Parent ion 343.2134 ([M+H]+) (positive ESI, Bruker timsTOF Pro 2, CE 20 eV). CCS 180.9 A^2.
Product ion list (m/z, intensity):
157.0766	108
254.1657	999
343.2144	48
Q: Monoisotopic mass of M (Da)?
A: 342.2056
Q: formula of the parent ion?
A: C19H27N4O2+
Q: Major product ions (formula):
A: 254.1657 C16H20N3+; 157.0766 C10H9N2+
Q: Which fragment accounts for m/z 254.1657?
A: C16H20N3+
Q: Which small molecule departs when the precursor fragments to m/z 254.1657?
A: C3H7NO2
Q: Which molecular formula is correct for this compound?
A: C19H26N4O2
Q: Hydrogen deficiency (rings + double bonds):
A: 9
Q: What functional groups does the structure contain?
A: carboxylic acid, tertiary amine, benzene ring, pyrazole
Q: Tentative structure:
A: CN(CC(=O)O)C1CCCN(Cc2ccc(-n3cccn3)cc2)CC1
